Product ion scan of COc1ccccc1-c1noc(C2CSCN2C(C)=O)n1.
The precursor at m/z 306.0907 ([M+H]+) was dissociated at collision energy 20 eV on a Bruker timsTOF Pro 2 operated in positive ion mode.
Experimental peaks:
strong (>30%): 264.0809 130.0326 88.0219
medium (5-30%): 158.0276 149.0717
weak (<5%): 306.0917 235.0545 177.0673
